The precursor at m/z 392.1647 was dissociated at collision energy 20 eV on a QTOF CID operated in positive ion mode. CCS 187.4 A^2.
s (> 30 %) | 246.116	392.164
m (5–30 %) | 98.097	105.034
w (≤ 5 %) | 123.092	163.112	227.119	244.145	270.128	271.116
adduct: [M+H]+
formula: C19H25N3O4S
name: 1-[2-(5-phenyl-1,2,4-oxadiazol-3-yl)azepan-1-yl]-2-(propane-1-sulfonyl)ethan-1-one
smiles: CCCS(=O)(=O)CC(=O)N1CCCCCC1c1noc(-c2ccccc2)n1
